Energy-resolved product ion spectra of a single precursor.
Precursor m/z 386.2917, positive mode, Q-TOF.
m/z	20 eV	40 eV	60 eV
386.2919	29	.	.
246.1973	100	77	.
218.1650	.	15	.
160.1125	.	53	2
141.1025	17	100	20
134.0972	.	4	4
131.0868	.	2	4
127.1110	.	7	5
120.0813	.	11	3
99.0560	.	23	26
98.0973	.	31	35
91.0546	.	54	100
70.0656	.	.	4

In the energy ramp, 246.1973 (C15H24N3+) starts as the base peak and 91.0546 (C7H7+) ends as it.
{"adduct": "[M+H]+", "fragments": "246.1973 C15H24N3+; 218.1650 C13H20N3+; 160.1125 C11H14N+; 141.1025 C7H13N2O+; 120.0813 C8H10N+; 99.0560 C4H7N2O+; 98.0973 C6H12N+; 91.0546 C7H7+", "formula": "C22H35N5O", "smiles": "CC1CC(NC(=O)N2CCN(C3CCN(Cc4ccccc4)C3)CC2)CCN1"}
